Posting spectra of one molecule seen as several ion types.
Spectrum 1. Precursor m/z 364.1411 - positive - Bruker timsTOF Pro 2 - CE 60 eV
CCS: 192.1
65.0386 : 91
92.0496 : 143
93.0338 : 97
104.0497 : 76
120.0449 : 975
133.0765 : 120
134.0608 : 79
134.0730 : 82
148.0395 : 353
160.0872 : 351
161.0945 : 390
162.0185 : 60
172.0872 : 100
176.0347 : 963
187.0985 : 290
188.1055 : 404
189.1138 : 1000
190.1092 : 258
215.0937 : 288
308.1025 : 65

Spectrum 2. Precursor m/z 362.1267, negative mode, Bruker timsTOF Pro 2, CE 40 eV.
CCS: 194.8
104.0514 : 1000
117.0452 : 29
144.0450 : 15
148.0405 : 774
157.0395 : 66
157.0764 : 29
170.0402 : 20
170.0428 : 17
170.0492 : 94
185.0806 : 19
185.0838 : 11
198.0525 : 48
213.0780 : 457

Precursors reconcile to 363.1338 from 364.1411 as [M+H]+; 363.1340 from 362.1267 as [M-H]-.
FORMULA: C19H17N5O3
FRAGMENTS: from the [M-H]- precursor, 213.0780 C11H9N4O-; 148.0405 C8H6NO2-; 104.0514 C7H6N-
SMILES: Cc1nnc(-c2cccc(NC(=O)c3cccc4c3oc(=O)n4C)c2)n1C
NAME: N-[3-(4,5-dimethyl-4H-1,2,4-triazol-3-yl)phenyl]-3-methyl-2-oxo-2,3-dihydro-1,3-benzoxazole-7-carboxamide
